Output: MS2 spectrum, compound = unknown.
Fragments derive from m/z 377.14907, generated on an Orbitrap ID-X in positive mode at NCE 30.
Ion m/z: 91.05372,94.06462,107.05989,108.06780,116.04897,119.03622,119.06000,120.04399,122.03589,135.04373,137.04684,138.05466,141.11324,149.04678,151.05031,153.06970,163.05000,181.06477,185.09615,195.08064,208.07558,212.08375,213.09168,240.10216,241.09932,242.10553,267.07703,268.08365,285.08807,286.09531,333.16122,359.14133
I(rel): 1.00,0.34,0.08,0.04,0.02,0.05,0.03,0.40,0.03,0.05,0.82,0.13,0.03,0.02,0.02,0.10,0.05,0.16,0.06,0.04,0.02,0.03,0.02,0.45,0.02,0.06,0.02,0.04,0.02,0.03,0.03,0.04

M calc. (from [M+H]+): 377.14907 - 1.0073 = 376.1418 Da
Tolerance 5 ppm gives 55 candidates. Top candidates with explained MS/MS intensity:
C22H20N2O4 -1.4 ppm, 98%
C16H21N6O3P +1.4 ppm, 97%
C13H22FN6O4P -1.7 ppm, 97%
C15H17FN8O3 +2.7 ppm, 98%
C15H20N8O2S -3.2 ppm, 99%
Parsimony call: C22H20N2O4 (-1.4 ppm, RDBE 14) beats C15H20N8O2S, which covers the fragments equally but needs more heteroatom kinds.
Interpreting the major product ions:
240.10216 C15H14NO2+, loss of C7H7NO2
181.06477 C13H9O+, loss of C9H12N2O3
138.05466 C7H8NO2+, loss of C15H13NO2
137.04684 C7H7NO2+, loss of C15H14NO2
120.04399 C7H6NO+, loss of C15H15NO3
94.06462 C6H8N+, loss of C16H13NO4
91.05372 C7H7+, loss of C15H14N2O4; benzyl/tropylium
Pieces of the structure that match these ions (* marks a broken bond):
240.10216 *N=Cc1ccc(OCc2ccccc2)c(OC)c1
181.06477 *c1ccc(OCc2ccccc2)c(*)c1
138.05466 *Nc1ccccc1C(=O)O
137.04684 *Nc1ccccc1C(=O)O
What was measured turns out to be COc1cc(C=NNc2ccccc2C(=O)O)ccc1OCc1ccccc1, i.e. C22H20N2O4.
